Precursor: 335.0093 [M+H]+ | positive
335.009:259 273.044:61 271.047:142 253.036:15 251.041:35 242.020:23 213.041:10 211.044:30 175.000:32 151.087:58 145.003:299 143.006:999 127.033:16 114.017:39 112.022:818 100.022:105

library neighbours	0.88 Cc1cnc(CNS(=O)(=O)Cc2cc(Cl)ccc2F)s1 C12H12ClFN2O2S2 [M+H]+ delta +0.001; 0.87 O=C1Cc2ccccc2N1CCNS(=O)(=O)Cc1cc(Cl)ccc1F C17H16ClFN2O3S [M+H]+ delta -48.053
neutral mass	334.0013
formula	C12H12ClFN2O2S2
fragments	175.000 C5H7N2OS2+, 143.006 C7H5ClF+, 112.022 C5H6NS+, 100.022 C4H6NS+
smiles	Cc1cnc(CNS(=O)(=O)Cc2ccc(F)c(Cl)c2)s1
name	1-(3-chloro-4-fluorophenyl)-N-[(5-methyl-1,3-thiazol-2-yl)methyl]methanesulfonamide
instrument	Bruker timsTOF Pro 2
collision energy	20 eV
ccs	167.9
